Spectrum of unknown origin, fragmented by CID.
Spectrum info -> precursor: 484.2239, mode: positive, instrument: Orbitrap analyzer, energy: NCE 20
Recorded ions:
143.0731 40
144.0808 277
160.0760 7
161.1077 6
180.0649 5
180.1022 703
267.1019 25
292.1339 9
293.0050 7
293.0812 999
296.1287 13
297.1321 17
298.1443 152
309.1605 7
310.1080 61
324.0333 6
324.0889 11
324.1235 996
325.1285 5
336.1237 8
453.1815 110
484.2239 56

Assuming [M+H]+, subtracting the adduct gives 484.2239 - 1.0073 = 483.2166 Da for the neutral.
At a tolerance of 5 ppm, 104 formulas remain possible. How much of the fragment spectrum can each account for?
C16H28F3N9O5 +0.2 ppm, 99%
C22H29N9O2S +0.3 ppm, 99%
C29H29N3O4 +1.7 ppm, 99%
Tie-break: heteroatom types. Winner C29H29N3O4 (+1.7 ppm, RDBE 17); runner-up C16H28F3N9O5 needs more element kinds.
Reading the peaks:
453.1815 C28H25N2O4+, loss of methylamine (CH5N)
324.1235 C19H18NO4+, loss of C10H12N2
310.1080 C18H16NO4+, loss of C11H14N2
298.1443 C18H20NO3+, loss of C11H10N2O
293.0812 C18H13O4+, loss of C11H17N3
180.1022 C10H14NO2+, loss of C19H16N2O2
144.0808 C10H10N+, loss of C19H20N2O4
143.0731 C10H9N+, loss of C19H21N2O4
Product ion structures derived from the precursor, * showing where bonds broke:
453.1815 *C(=O)c1ccccc1C(C(=O)NCCc1c[nH]c2ccccc12)C(*)c1ccc(OC)c(OC)c1
324.1235 *C(=O)C1c2ccccc2C(=O)N(C)C1c1ccc(OC)c(OC)c1
298.1443 *C1c2ccccc2C(=O)N(C)C1c1ccc(OC)c(OC)c1
180.1022 *C(c1ccc(OC)c(OC)c1)N(*)C
Class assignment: Isoquinolones and derivatives
The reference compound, COc1ccc(C2C(C(=O)NCCc3c[nH]c4ccccc34)c3ccccc3C(=O)N2C)cc1OC, has the formula C29H29N3O4.
